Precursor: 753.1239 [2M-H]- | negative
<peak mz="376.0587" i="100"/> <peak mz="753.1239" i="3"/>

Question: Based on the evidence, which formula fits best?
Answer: C14H14F3N3O4S
Question: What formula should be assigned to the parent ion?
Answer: C28H27F6N6O8S2-
Question: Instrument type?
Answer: Bruker timsTOF Pro 2
Question: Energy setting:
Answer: 20 eV
Question: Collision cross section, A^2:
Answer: 244.4
